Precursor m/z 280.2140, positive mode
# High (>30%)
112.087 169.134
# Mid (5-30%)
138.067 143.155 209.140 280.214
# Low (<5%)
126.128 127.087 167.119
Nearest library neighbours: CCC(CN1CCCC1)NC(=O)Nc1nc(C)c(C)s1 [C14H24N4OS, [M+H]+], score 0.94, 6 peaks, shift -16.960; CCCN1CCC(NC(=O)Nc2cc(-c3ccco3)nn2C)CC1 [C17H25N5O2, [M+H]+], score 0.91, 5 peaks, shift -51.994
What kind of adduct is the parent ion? [M+H]+
Give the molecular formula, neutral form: C14H25N5O
Structure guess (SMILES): CCC(CNC(=O)Nc1cc(C)nn1C)N1CCCC1
Instrument: Bruker timsTOF Pro 2
Which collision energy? 20 eV
Collision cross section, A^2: 169.5
